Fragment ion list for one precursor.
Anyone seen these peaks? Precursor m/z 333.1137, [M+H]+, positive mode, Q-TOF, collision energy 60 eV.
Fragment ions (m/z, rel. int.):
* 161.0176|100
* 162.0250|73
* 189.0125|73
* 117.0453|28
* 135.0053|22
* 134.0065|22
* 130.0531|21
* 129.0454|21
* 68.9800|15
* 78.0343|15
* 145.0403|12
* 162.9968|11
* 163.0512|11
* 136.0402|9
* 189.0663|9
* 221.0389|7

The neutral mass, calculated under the [M+H]+ assumption, is 333.1137 - 1.0073 = 332.1064 Da.
Entry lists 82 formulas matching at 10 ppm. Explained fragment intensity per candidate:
C11H17FN6O3S -0.8 ppm, 84%
C14H16N6O2S +2.6 ppm, 95%
C12H18FN4O4P +4.4 ppm, 90%
C10H16N6O7 -4.9 ppm, 83%
Final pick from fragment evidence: C14H16N6O2S, at +2.6 ppm, RDBE 10.
Product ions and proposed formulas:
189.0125 C9H5N2OS+, loss of C5H12N4O
162.0250 C8H6N2S+, loss of C6H11N4O2
161.0176 C8H5N2S+, loss of C6H12N4O2
130.0531 C8H6N2+, loss of C6H11N4O2S
117.0453 C7H5N2+, loss of C7H12N4O2S
Assigned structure COC(=O)c1cccn2cc(CSc3nnnn3C(C)C)nc12; molecular formula C14H16N6O2S.
